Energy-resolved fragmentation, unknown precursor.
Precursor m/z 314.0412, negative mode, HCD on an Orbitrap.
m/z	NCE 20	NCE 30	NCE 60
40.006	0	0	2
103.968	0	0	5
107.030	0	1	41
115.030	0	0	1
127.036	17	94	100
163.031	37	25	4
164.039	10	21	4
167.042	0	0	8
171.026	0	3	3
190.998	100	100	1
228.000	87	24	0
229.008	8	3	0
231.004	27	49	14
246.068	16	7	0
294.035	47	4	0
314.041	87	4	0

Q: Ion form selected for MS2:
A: [M-H]-
Q: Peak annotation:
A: 294.035 C12H9FN3O3S-, 127.036 C7H5F2-, 107.030 C7H4F-
Q: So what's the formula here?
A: C12H11F2N3O3S
Q: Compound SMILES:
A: Cc1cc(F)c(S(=O)(=O)Nc2nnc(C3CC3)o2)cc1F
Q: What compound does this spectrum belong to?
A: N-(5-cyclopropyl-1,3,4-oxadiazol-2-yl)-2,5-difluoro-4-methylbenzene-1-sulfonamide
